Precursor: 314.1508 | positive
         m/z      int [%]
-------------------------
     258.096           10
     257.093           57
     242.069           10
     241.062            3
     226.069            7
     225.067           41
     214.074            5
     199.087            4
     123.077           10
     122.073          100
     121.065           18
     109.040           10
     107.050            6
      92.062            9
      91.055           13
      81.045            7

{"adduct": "[M+H]+", "formula": "C17H19N3O3", "fragments": "257.093 C14H13N2O3+; 225.067 C13H9N2O2+; 122.073 C6H8N3+", "rdbe": "10", "smiles": "C=CCNC(=O)Nc1ccc(Oc2ccc(C)cc2OC)nc1", "instrument": "Bruker timsTOF Pro 2", "collision_energy": "40 eV", "ccs": "180.6"}
